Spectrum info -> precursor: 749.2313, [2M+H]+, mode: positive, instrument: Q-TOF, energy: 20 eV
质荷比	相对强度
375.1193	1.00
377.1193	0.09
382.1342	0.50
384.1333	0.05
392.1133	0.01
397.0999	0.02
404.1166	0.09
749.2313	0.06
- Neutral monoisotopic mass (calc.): 374.1112
- Give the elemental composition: C16H20F2N2O4S
